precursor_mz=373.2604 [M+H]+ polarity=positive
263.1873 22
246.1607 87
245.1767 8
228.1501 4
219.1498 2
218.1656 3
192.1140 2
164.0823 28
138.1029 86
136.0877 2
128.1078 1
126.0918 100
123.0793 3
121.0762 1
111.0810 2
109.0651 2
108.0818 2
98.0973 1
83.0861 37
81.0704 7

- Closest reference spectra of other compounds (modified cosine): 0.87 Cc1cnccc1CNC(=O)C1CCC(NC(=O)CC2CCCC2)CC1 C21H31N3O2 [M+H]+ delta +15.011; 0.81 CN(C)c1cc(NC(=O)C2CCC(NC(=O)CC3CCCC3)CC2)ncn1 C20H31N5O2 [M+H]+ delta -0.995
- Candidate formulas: C21H32N4O2 (+1.6 ppm), C21H40OS2 (+2.9 ppm), C11H33FN10OS (-3.3 ppm), C16H30F2N8 (-8.1 ppm); 25 CHNOPSFCl formulas within 10 ppm
- Which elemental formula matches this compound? C21H32N4O2
- Fragmentation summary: 263.1873 C14H23N4O+, 246.1607 C14H20N3O+, 245.1767 C14H21N4+, 164.0823 C8H10N3O+, 138.1029 C7H12N3+, 126.0918 C7H12NO+, 83.0861 C6H11+, 81.0704 C6H9+
- Report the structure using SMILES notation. CC(C)c1ncc(NC(=O)C2CCC(NC(=O)CC3CCCC3)CC2)cn1
- Proper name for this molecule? 4-(2-cyclopentylacetamido)-N-[2-(propan-2-yl)pyrimidin-5-yl]cyclohexane-1-carboxamide
- Instrument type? Bruker timsTOF Pro 2
- Which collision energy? 40 eV
- CCS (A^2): 202.0
